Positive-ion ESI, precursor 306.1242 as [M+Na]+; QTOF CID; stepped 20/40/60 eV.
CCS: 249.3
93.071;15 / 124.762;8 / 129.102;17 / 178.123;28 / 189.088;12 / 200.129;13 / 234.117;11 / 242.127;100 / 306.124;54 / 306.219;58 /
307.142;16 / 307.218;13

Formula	C13H21N3O2S
Smiles	CCn1ccc(C(=O)NC2CCCC(S(C)=O)C2)n1
